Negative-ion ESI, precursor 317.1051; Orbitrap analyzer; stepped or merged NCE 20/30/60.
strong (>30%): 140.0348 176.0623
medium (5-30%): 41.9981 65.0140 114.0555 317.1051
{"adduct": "[M-H]-", "candidate_formulas": "C8H23N4O5PS (-0.9 ppm), C15H15FN4O3 (-1.4 ppm), C14H23Cl2F3 (-1.6 ppm), C8H20F2N6OS2 (+4.9 ppm); 34 CHNOPSFCl formulas within 5 ppm", "formula": "C15H15FN4O3", "precursor_ion": "C15H14FN4O3-", "fragments": "176.0623 C9H7FN3-, 140.0348 C6H6NO3-, 41.9981 CNO-", "diagnostic_ions": "41.9981 = cyanate", "smiles": "O=C(Nc1ccnn1-c1ccc(F)cc1)NC1CC(C(=O)O)C1"}
